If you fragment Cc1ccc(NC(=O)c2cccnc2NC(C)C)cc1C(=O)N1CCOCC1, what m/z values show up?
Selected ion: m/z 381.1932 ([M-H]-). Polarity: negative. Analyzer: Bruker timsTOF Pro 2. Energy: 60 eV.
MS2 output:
low abundance, 0-5%: m/z 91.030, 92.051, 132.046
less abundant, 5-30%: m/z 106.066, 119.061, 150.056, 219.114
abundant, 30-100%: m/z 93.046
Collision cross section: 199.6
